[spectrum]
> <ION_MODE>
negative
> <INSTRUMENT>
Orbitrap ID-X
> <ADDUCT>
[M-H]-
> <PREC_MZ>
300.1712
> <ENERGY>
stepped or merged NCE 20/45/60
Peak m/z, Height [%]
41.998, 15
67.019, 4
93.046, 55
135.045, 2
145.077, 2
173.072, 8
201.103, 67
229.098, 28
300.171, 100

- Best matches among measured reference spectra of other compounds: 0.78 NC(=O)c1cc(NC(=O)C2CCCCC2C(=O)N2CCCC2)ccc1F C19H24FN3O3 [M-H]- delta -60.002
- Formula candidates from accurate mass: C12H24ClN7 (+1.0 ppm), C17H23N3O2 (-1.8 ppm), C12H23F4N3O (+2.5 ppm), C10H20FN9O (+3.3 ppm); 9 CHNOPSFCl formulas within 5 ppm
- Formula: C17H23N3O2
- Precursor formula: C17H22N3O2-
- What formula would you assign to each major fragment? 229.098 C13H13N2O2-; 201.103 C12H13N2O-; 93.046 C5H5N2-
- Diagnostic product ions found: 41.998 = cyanate
- Inferred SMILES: O=C(Nc1ccncc1)C1CCCCC1C(=O)N1CCCC1
